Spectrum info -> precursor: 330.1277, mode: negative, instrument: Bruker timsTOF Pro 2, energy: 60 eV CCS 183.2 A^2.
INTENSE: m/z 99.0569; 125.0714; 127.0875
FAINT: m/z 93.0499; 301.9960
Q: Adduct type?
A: [M-H]-
Q: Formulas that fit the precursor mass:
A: C17H21N3O2S (-1.4 ppm), C18H22NO3P (+3.8 ppm), C11H23F2N3O4S (-8.3 ppm); 54 CHNOPSFCl formulas within 10 ppm
Q: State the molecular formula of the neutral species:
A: C17H21N3O2S
Q: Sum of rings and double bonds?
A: 9
Q: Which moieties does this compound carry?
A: amide; urea; benzene ring; pyrrolidine; thiophene
Q: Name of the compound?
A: N1-[2-(1-benzothiophen-3-yl)ethyl]-N2-methylpyrrolidine-1,2-dicarboxamide
Q: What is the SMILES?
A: CNC(=O)C1CCCN1C(=O)NCCc1csc2ccccc12
